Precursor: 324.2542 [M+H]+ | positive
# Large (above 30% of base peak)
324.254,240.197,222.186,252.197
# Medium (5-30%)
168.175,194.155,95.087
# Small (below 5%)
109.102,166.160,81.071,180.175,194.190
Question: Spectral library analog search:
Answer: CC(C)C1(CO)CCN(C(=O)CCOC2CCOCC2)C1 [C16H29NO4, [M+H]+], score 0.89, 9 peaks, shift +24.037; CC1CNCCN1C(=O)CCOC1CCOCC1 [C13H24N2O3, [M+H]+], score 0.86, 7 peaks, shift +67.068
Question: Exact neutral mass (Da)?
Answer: 323.2460
Question: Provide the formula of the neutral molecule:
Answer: C19H33NO3
Question: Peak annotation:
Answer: 252.197 C15H26NO2+, 240.197 C14H26NO2+, 222.186 C14H24NO+, 194.155 C12H20NO+, 168.175 C11H22N+, 109.102 C8H13+, 95.087 C7H11+
Question: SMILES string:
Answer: C1CCCCC2(C1)CCCN(C(=O)CCOC1CCOCC1)C2
Question: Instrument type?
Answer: Bruker timsTOF Pro 2
Question: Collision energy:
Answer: 20/40/60 eV combined
Question: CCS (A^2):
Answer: 185.6
